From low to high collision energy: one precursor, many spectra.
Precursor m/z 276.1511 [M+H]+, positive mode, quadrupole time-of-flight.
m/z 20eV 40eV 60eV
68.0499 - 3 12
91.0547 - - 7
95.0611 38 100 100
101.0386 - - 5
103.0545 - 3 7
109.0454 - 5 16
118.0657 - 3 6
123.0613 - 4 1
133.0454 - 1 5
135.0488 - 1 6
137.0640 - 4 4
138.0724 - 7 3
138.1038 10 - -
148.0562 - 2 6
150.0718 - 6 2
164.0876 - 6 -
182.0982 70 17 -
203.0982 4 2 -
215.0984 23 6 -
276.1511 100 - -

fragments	215.0984 C13H12FN2+, 182.0982 C10H13FNO+, 109.0454 C7H6F+, 68.0499 C4H6N+
formula	C15H18FN3O
smiles	Cc1c[nH]nc1CN1CCOC(c2ccccc2F)C1
